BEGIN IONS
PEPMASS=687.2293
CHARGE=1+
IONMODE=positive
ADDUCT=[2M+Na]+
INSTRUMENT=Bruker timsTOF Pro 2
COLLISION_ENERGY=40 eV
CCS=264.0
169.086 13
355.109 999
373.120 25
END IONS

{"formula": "C17H20N2O3S", "precursor_ion": "C34H40N4NaO6S2+", "smiles": "CCOc1ccc(S(=O)(=O)N2CCCc3ccc(C)cc32)cn1"}
